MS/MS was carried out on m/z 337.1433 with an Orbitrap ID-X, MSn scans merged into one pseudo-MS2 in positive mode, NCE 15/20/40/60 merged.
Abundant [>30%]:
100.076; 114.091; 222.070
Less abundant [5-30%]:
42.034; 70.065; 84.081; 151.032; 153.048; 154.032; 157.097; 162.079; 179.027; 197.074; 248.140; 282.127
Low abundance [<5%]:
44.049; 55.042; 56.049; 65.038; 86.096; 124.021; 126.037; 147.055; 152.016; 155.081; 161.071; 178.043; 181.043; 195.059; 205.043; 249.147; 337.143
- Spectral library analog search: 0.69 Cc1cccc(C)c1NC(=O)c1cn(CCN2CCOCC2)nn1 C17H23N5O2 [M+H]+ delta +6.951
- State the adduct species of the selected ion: [M+H]+
- Top-ranked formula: C14H20N6O2S
- Annotation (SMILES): Cc1sc(-n2cnnn2)c(C(=O)NCCN2CCOCC2)c1C
